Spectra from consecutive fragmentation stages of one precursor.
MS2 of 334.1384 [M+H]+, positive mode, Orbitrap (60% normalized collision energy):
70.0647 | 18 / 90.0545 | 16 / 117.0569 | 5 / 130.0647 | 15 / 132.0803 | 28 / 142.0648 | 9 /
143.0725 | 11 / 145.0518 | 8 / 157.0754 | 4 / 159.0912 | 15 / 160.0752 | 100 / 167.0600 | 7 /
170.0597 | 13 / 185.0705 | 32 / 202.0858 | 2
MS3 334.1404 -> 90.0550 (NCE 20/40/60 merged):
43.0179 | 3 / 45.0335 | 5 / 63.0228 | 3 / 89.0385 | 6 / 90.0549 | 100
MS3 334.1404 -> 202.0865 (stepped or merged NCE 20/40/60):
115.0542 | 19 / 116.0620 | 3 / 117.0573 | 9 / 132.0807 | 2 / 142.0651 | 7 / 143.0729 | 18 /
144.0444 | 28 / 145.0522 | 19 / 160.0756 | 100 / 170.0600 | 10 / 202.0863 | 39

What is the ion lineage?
C16H20N3O5+ -(C13H12N2O3)-> C3H8NO2+
C16H20N3O5+ -(C4H8N2O3)-> C12H12NO2+
Formula	C16H19N3O5
Class	Carboxylic acids and derivatives
Smiles	COC(=O)CNC(=O)NC(Cc1c[nH]c2ccccc12)C(=O)OC
